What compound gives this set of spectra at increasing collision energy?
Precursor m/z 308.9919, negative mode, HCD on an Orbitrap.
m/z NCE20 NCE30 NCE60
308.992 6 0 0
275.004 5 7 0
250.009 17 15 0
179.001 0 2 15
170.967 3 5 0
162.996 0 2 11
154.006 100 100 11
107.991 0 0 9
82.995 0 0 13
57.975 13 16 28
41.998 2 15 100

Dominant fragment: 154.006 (C7H5ClNO-) at low energy, 41.998 (CNO-) at high energy.
{"adduct": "[M-H]-", "fragments": "154.006 C7H5ClNO-, 82.995 C4H3S-, 57.975 CNS-, 41.998 CNO-", "formula": "C13H11ClN2OS2", "smiles": "c1cc(C(=O)NC(=S)NCc2cccs2)ccc1Cl", "name": "N-(4-chlorobenzoyl)-N'-(2-thienylmethyl)thiourea"}
